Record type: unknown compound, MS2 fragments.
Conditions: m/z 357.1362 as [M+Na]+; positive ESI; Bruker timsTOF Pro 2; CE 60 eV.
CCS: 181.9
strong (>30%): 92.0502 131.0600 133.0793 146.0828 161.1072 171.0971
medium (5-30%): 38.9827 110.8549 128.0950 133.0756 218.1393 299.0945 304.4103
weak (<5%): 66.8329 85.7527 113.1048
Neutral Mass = 334.1463
Precursor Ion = C16H22N4NaO2S+
Formula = C16H22N4O2S
Smiles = CCN1CCN(S(=O)(=O)c2c(C)nn(C)c2C)c2ccccc21
